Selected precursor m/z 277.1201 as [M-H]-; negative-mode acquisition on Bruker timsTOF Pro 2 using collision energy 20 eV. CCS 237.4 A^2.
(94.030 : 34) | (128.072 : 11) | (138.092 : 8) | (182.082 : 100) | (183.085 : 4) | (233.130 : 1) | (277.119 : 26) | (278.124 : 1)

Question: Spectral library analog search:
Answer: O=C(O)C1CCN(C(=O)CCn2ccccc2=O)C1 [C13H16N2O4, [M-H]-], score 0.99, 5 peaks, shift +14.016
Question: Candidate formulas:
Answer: C14H18N2O4 (+2.6 ppm), C12H23FN2S2 (-4.6 ppm), C15H19FN2S (+7.5 ppm), C11H22N2O4S (-9.5 ppm), C13H21F2O2P (+9.5 ppm); 20 CHNOPSFCl formulas within 10 ppm
Question: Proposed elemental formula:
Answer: C14H18N2O4
Question: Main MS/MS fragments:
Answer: 182.082 C9H12NO3-, 128.072 C6H10NO2-, 94.030 C5H4NO-
Question: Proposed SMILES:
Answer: CC1(C(=O)O)CCN(C(=O)CCn2ccccc2=O)C1
